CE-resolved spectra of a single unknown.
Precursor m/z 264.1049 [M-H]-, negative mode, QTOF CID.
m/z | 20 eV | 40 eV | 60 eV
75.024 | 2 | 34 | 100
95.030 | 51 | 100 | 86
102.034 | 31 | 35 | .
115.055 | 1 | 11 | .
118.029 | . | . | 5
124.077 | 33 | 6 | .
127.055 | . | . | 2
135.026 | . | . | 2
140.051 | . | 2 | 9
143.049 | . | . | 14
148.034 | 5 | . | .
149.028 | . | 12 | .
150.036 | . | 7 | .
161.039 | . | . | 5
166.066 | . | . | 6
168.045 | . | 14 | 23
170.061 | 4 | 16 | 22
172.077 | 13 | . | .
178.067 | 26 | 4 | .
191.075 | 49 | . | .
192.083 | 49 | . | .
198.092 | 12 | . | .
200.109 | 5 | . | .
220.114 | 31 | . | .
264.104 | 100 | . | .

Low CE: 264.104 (C14H15FNO3-) most intense. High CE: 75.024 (C6H3-) most intense.
Key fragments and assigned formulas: 220.114 C13H15FNO-, 198.092 C13H12NO-, 192.083 C11H11FNO-, 191.075 C11H10FNO-, 178.067 C10H9FNO-, 172.077 C11H10NO-, 170.061 C11H8NO-, 168.045 C11H6NO-. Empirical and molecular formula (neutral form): C14H16FNO3. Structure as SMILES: CCN(CC(=O)O)C(=O)C1(c2ccccc2F)CC1.
